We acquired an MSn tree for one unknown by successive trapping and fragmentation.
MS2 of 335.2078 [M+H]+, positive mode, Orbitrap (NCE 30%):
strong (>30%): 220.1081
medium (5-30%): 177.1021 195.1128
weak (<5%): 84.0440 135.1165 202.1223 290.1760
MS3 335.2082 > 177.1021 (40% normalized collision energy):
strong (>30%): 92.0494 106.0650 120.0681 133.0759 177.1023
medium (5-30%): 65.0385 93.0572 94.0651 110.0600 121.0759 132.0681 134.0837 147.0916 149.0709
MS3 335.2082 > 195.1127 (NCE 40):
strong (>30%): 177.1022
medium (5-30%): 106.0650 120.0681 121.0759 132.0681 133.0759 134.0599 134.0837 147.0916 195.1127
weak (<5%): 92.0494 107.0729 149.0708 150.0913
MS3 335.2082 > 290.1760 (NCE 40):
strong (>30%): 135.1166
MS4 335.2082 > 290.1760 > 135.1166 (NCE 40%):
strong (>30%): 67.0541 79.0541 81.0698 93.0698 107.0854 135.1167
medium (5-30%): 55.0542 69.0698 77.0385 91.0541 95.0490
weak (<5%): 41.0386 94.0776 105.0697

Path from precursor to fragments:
C17H27N4O3+ -(C7H14N2O2)-> C10H13N2O+
FORMULA	C17H26N4O3
SMILES	CC1CN(C(=O)NCc2cccc(N3CCOCC3)n2)C(C)CO1
